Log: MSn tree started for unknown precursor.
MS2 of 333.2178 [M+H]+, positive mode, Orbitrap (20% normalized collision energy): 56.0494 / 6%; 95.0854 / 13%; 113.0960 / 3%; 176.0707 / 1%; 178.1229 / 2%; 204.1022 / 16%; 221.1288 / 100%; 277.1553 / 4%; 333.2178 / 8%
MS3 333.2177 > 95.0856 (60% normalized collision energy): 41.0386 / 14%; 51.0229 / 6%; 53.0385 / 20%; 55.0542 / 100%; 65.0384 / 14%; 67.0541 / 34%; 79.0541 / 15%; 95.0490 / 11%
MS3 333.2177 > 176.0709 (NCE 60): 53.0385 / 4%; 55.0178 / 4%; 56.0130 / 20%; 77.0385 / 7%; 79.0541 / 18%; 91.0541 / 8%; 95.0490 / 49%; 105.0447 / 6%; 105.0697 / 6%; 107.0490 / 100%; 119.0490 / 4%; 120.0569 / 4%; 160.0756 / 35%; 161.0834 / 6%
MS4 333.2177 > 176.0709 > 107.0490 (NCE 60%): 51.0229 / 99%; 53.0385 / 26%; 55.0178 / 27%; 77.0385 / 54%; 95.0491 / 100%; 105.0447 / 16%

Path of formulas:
C19H29N2O3+ -(C12H18N2O3)-> C7H11+
C19H29N2O3+ -(C9H19NO)-> C10H10NO2+ -(C3H3NO)-> C7H7O+
Formula	C19H28N2O3
Smiles	CC1(C)CC(NC(=O)N2CCC(c3ccc(O)cc3)CC2)CCO1
